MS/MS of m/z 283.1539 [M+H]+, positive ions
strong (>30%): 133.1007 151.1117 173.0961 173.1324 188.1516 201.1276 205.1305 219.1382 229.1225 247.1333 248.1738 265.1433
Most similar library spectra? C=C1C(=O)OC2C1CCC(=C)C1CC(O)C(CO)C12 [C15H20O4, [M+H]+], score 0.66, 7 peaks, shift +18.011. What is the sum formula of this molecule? C15H22O5. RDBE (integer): 5. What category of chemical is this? Prenol lipids / Terpene lactones. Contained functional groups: lactone. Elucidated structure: CC1CCC2C(C)C(=O)OC3OC4(C)CCC1C32OO4. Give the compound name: artemisinin. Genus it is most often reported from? Artemisia. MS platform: Orbitrap ID-X. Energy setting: NCE 20%.
